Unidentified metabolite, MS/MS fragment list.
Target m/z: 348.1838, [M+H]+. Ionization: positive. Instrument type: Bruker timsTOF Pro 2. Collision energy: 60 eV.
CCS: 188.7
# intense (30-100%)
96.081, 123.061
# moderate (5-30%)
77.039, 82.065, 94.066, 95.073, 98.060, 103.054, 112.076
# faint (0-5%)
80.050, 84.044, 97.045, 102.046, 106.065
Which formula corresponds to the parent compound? C17H22FN5O2
Suggested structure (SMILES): Cc1ccc(CNC(=O)CN2CCC(O)(Cn3ccnn3)C2)cc1F
